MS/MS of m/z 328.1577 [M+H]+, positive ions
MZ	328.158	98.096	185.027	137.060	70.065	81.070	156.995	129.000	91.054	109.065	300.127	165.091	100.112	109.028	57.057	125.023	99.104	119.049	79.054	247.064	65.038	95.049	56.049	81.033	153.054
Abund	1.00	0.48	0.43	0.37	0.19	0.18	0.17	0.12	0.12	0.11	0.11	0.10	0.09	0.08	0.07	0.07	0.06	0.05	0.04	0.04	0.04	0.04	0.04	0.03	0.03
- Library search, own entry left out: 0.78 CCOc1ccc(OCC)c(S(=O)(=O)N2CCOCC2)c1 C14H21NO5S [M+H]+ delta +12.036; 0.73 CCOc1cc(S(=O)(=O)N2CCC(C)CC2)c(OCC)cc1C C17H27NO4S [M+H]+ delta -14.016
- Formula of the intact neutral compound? C16H25NO4S
- Assigned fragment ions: 185.027 C8H9O3S+; 137.060 C8H9O2+; 129.000 C5H5O2S+; 109.065 C7H9O+; 98.096 C6H12N+; 91.054 C7H7+; 81.070 C6H9+; 70.065 C4H8N+
- Assigned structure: CCOc1ccc(OCC)c(S(=O)(=O)N2CCCCCC2)c1
- Instrument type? Orbitrap ID-X
- Which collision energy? stepped or merged NCE 20/30/60
